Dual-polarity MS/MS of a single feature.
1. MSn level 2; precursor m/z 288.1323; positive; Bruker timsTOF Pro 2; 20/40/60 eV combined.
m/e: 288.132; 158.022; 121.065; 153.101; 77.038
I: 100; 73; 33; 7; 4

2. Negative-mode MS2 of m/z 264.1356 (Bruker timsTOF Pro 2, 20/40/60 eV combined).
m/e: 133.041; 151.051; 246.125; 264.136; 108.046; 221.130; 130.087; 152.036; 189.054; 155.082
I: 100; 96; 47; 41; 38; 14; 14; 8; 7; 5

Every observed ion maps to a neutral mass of 265.1431 from 288.1323 as [M+Na]+, 265.1429 from 264.1356 as [M-H]-.
1. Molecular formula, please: C13H19N3O3
2. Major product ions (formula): from the [M+Na]+ precursor, 158.022 C7H5NNaO2+, 153.101 C8H13N2O+
3. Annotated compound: 2-[N-butyl-1-(6-methyl-2-oxo-1,2-dihydropyridin-3-yl)formamido]acetamide
4. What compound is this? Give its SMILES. CCCCN(CC(N)=O)C(=O)c1ccc(C)[nH]c1=O
